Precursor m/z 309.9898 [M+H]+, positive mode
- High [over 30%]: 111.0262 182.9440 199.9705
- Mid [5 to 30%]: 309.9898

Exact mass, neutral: 308.9823
Deduce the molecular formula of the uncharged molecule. C13H12BrNOS
Write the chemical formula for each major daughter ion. 199.9705 C7H7BrNO+; 182.9440 C7H4BrO+; 111.0262 C6H7S+
Ring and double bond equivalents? 8
Tentative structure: O=C(NCCc1cccs1)c1ccccc1Br
Instrument: Orbitrap ID-X
CE: 15% (normalized)
